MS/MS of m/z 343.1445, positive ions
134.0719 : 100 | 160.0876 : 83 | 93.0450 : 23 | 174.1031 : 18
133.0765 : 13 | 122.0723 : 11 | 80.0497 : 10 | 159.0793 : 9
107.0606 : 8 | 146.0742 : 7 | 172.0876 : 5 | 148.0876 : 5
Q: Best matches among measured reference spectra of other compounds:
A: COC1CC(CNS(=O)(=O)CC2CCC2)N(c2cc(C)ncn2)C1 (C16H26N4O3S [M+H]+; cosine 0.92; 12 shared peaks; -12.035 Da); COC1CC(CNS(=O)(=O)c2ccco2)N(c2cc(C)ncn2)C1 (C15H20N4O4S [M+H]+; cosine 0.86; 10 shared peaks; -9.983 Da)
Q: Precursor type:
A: [M+H]+
Q: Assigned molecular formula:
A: C14H22N4O4S
Q: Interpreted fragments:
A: 160.0876 C9H10N3+, 134.0719 C7H8N3+, 93.0450 C5H5N2+
Q: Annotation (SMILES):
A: COC1CC(CNS(=O)(=O)C2COC2)N(c2cc(C)ncn2)C1
Q: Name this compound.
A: N-{[(2S,4S)-4-methoxy-1-(6-methylpyrimidin-4-yl)pyrrolidin-2-yl]methyl}oxetane-3-sulfonamide
Q: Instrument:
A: Bruker timsTOF Pro 2
Q: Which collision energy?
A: 60 eV
Q: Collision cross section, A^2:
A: 175.7
